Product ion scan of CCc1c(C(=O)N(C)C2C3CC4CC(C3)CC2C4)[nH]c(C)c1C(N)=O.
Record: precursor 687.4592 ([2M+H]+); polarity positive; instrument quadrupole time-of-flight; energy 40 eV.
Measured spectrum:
135.1171(4)
166.1598(43)
210.1235(7)
344.2342(100)
Collision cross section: 261.0
